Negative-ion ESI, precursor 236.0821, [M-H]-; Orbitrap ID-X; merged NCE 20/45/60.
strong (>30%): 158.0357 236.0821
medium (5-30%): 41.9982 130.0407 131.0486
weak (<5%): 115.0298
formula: C14H11N3O
smiles: [nH]1ccc2cc(NC(=O)c3ccccc3)ncc12
name: OAC1
